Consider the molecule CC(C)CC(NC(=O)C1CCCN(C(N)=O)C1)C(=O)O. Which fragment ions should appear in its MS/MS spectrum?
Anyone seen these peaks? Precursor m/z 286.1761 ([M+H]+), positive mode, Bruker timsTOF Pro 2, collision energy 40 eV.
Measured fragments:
ProductMz  int        Ion
================================
84.0815    1000       C5H10N+
86.0975    127        C5H12N+
94.0657    425        C6H8N+
110.0603   114        C6H8NO+
112.0765   673        C6H10NO+
127.0871   233        C6H11N2O+
128.0714   197        C6H10NO2+
138.0558   253        C7H8NO2+
139.0874   504        C7H11N2O+
155.0822   769        C7H11N2O2+
167.0818   271        C8H11N2O2+
223.1458   152        C12H19N2O2+
